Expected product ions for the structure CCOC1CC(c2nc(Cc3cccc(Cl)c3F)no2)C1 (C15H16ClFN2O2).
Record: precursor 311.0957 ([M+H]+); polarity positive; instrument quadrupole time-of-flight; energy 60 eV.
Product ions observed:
|m/z|INTENSITY|ion|
|-----|-----|-----|
|83.0298|74||
|107.0296|459|C7H4F+|
|108.0370|260|C7H5F+|
|116.9906|170||
|121.0325|52||
|143.0060|999|C7H5ClF+|
|148.0432|49|C8H5FN2+|
|150.0589|113|C8H7FN2+|
Ion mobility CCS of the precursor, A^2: 163.6
